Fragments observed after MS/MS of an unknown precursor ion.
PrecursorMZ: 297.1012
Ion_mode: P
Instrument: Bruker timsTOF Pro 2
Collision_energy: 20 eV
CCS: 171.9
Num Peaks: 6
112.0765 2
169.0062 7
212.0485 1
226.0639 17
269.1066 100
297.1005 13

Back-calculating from [M+H]+, 297.1012 - 1.0073 yields a neutral mass of 296.0939 Da.
Considering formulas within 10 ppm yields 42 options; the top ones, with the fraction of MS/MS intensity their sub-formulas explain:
C12H16N4O3S -1.3 ppm, 100%
C10H10F2N8O -2.2 ppm, 100%
C9H14F2N4O5 +2.4 ppm, 100%
C12H13F5N2O -3.0 ppm, 100%
C14H17ClN2O3 +3.9 ppm, 100%
Explained-intensity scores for C14H17ClN2O3 and C12H16N4O3S are indistinguishable; the molecular formula is C14H17ClN2O3 (+3.9 ppm, RDBE 7).
Interpretation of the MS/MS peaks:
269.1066 C13H18ClN2O2+, loss of carbon monoxide (CO)
226.0639 C11H13ClNO2+, loss of C3H5NO
169.0062 C8H6ClO2+, loss of C6H12N2O
Fragment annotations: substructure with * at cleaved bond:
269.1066 *NCCN(Cc1ccc(C(=O)O)c(Cl)c1)C(*)(C)C
226.0639 *N(Cc1ccc(C(=O)O)c(Cl)c1)C(*)(C)C
169.0062 *Cc1ccc(C(=O)O)c(Cl)c1
Matched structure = 2-chloro-4-[(2,2-dimethyl-3-oxopiperazin-1-yl)methyl]benzoic acid, C14H17ClN2O3, CC1(C)C(=O)NCCN1Cc1ccc(C(=O)O)c(Cl)c1
